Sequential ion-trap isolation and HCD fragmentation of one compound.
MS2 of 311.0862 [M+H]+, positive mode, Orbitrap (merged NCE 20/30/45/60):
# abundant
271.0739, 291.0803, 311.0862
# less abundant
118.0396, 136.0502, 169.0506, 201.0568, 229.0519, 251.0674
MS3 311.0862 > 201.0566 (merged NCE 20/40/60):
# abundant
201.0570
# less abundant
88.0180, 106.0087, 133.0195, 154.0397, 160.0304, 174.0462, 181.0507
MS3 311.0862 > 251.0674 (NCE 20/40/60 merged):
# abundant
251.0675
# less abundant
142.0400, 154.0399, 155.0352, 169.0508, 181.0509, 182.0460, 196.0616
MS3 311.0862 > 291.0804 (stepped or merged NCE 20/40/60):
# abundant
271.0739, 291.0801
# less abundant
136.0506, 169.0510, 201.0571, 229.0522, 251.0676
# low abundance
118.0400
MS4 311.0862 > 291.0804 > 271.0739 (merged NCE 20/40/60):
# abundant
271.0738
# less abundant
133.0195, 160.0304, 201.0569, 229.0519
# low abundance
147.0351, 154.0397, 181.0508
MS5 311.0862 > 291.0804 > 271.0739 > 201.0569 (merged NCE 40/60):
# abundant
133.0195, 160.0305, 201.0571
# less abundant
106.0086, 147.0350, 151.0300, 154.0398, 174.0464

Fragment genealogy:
C12H10F3N6O+ -(F3H3)-> C12H7N6O+
C12H10F3N6O+ -(FH)-> C12H9F2N6O+ -(FH)-> C12H8FN6O+
Chemical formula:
C12H9F3N6O
Proposed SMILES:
Cn1cc(NC(=O)c2ccc3nncn3c2)c(C(F)(F)F)n1
